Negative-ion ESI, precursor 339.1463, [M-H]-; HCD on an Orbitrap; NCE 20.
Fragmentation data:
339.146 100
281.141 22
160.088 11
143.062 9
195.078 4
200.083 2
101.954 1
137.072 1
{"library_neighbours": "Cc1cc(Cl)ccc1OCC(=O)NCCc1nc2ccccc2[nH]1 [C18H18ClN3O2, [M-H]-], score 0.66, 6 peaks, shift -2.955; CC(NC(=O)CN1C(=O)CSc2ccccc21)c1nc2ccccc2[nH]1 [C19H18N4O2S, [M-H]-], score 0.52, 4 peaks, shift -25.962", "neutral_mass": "340.1535", "formula": "C18H20N4O3", "fragments": "281.141 C16H17N4O-; 160.088 C9H10N3-; 143.062 C9H7N2-", "rdbe": "11", "name": "EiM08-43218", "smiles": "COc1cn(CC(=O)NCCc2nc3ccccc3[nH]2)c(C)cc1=O"}
